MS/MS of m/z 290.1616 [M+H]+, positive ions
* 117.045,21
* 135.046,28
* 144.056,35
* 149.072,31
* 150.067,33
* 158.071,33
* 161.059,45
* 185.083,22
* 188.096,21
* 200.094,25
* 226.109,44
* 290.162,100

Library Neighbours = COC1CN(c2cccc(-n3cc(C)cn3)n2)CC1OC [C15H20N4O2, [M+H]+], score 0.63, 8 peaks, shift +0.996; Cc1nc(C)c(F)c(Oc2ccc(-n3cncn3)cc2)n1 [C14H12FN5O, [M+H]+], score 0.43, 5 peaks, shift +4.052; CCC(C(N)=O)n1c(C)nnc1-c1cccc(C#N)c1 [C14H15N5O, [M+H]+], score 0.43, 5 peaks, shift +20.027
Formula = C14H19N5O2
Fragments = 226.109 C12H12N5+; 150.067 C7H8N3O+; 144.056 C8H6N3+
Smiles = n1(-c2cncc(N3CC(OC)C(OC)C3)n2)ccnc1C
Instrument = Bruker timsTOF Pro 2
Collision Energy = 40 eV
Ccs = 172.9
